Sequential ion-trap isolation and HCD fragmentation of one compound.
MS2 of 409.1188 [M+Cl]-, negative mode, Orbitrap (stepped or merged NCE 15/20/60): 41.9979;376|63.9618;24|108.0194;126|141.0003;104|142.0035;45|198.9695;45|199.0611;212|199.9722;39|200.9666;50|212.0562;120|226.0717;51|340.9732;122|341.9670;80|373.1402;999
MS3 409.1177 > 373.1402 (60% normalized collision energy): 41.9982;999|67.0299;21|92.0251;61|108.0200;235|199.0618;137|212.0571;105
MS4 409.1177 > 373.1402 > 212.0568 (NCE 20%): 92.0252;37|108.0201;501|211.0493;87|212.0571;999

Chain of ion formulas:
C20H18ClN6O2- -(ClH)-> C20H17N6O2- -(C10H11NO)-> C10H6N5O-
Question: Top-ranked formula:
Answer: C20H18N6O2
Question: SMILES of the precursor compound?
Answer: Cc1ccc(C)c(NC(=O)Cn2cnc(-c3noc(-c4ccncc4)n3)c2)c1
